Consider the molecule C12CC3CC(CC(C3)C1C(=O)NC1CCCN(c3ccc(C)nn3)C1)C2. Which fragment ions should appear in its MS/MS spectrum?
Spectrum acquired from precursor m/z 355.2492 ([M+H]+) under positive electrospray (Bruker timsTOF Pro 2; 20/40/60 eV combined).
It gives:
"79.0549","29"|"93.0704","57"|"107.0861","43"|"122.0718","57"|"135.1173","292"|"148.0875","59"|"176.1187","334"|"193.1456","751"|"194.1430","76"|"355.2508","1000"
